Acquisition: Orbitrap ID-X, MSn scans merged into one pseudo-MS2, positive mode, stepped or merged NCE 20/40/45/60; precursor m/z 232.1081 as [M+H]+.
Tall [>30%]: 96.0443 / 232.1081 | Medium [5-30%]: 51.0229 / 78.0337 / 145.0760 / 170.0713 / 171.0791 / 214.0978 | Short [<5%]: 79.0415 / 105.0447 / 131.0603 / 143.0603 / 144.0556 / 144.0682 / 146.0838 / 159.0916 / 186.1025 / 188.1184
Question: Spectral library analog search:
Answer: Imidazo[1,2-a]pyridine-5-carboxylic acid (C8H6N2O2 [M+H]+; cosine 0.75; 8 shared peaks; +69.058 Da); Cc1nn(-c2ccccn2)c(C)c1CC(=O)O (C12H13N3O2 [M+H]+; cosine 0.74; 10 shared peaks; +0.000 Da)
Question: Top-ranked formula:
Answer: C12H13N3O2
Question: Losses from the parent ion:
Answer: H2O (water) to 214.0978
Question: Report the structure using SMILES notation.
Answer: CC(C)c1cc(C(=O)O)nn1-c1ccccn1
